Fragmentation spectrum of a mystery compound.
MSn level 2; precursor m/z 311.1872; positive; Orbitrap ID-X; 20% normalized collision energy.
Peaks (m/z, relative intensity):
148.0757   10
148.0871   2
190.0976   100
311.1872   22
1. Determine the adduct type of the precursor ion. [M+H]+
2. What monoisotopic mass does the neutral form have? 310.1794
3. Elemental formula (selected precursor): C18H23N4O+
4. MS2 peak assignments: 190.0976 C10H12N3O+, 148.0757 C9H10NO+
5. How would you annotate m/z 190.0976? C10H12N3O+
6. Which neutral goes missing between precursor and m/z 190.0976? C8H11N
7. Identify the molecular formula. C18H22N4O
8. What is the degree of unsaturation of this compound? 10
9. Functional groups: urea; benzene ring; pyridine; piperazine
10. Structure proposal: Cc1ccc(N(C)C(=O)N2CCN(c3ccccn3)CC2)cc1
